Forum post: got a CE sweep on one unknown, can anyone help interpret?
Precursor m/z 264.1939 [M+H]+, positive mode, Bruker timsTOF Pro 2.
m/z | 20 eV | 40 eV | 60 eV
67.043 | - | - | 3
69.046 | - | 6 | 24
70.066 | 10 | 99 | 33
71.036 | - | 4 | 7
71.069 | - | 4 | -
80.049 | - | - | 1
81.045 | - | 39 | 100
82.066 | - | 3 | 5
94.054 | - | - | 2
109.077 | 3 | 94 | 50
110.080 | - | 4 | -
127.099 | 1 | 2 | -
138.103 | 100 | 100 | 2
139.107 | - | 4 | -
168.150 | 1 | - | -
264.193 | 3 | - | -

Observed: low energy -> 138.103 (C7H12N3+) base peak; high energy -> 81.045 (C4H5N2+) base peak.
Fragments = 138.103 C7H12N3+; 109.077 C6H9N2+; 81.045 C4H5N2+; 70.066 C4H8N+; 69.046 C3H5N2+
Formula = C12H21N7
Smiles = CCCCn1nnnc1CNC(C)Cn1cccn1
